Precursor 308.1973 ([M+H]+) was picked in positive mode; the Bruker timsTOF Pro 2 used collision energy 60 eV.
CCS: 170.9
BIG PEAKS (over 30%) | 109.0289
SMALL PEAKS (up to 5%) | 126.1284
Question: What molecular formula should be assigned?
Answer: C16H25N3O3
Question: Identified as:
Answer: 2-[(2-methylfuran-3-yl)formamido]-N-[2-(2-methylpiperidin-1-yl)ethyl]acetamide
Question: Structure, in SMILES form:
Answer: c1(C(=O)NCC(=O)NCCN2CCCCC2C)ccoc1C
